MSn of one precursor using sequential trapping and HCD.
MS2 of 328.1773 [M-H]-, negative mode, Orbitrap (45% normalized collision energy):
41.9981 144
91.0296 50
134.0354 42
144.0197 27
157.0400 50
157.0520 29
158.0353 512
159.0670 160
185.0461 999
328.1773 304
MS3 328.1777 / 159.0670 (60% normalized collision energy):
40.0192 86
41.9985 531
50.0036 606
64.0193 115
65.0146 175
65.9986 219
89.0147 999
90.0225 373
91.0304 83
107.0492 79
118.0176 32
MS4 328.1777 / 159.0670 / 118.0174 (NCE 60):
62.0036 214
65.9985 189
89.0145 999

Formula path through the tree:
C17H22N5O2-, minus C9H15NO2 gives C8H7N4-
1. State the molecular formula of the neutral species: C17H23N5O2
2. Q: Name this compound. 4-(methoxymethyl)-4-methyl-N-[6-(1H-pyrazol-1-yl)pyridin-3-yl]piperidine-1-carboxamide
3. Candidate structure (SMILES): C1CN(C(=O)Nc2ccc(-n3cccn3)nc2)CCC1(C)COC
